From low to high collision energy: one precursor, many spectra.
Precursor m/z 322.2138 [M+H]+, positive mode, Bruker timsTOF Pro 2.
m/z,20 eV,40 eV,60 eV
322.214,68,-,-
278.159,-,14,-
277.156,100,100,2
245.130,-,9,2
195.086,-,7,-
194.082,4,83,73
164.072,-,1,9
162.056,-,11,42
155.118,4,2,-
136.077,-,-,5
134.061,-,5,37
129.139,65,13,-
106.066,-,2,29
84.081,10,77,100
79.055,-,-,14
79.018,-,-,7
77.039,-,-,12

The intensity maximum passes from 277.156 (C15H21N2O3+) at low energy to 84.081 (C5H10N+) at high energy.
Fragments	277.156 C15H21N2O3+, 194.082 C10H12NO3+, 162.056 C9H8NO2+, 134.061 C8H8NO+, 129.139 C7H17N2+, 106.066 C7H8N+, 84.081 C5H10N+, 79.055 C6H7+
Formula	C17H27N3O3
Smiles	CCc1[nH]c(C(=O)N2CCCC2CN(C)C)c(C)c1C(=O)OC
